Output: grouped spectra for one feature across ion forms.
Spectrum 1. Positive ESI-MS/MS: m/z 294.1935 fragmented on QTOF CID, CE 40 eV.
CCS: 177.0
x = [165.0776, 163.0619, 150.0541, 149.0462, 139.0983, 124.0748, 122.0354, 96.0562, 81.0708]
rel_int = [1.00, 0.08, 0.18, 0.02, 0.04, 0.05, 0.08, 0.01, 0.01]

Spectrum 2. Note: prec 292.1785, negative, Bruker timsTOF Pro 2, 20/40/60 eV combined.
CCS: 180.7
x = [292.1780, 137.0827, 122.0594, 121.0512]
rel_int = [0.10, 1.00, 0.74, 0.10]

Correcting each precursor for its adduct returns 293.1862 from 294.1935 as [M+H]+, 293.1858 from 292.1785 as [M-H]-.
FORMULA: C14H23N5O2
FRAGMENTS: from the [M+H]+ precursor, 165.0776 C7H9N4O+, 163.0619 C7H7N4O+, 139.0983 C6H11N4+, 124.0748 C7H10NO+, 122.0354 C5H4N3O+
SMILES: COCC1(CNC(=O)Nc2cnc(N(C)C)nc2)CCC1
